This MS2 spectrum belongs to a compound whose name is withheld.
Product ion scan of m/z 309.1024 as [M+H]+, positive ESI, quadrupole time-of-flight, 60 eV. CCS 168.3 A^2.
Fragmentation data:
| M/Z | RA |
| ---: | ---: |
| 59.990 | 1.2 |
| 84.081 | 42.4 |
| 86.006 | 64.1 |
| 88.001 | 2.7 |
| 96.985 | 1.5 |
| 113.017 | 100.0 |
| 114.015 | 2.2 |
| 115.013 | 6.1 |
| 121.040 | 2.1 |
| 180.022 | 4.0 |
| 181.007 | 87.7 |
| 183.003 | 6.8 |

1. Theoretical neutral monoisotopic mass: 308.0943
2. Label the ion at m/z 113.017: C4H5N2S+
3. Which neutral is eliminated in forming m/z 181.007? C6H12N2O
4. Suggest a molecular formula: C13H16N4O3S
5. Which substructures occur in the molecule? amide; lactam; thioether; pyrimidine
6. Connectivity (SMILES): C1CCCNC(=O)C1NC(=O)c1cnc2n(c1=O)CCS2
